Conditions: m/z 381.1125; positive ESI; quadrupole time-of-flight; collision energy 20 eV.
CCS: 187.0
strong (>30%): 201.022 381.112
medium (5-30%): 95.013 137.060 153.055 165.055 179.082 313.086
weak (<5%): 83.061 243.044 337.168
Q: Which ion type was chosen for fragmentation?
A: [M+H]+
Q: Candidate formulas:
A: C17H18ClFN4O3 (+0.2 ppm), C13H23ClF2O8 (+0.7 ppm), C13H17ClN10S (+1.4 ppm), C17H20N2O6S (+2.7 ppm); 160 CHNOPSFCl formulas within 10 ppm
Q: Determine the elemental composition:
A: C17H20N2O6S
Q: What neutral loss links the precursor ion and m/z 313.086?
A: C4H4O
Q: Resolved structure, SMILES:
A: COc1ccc(S(=O)(=O)N2CCN(C(=O)c3ccco3)CC2)cc1OC
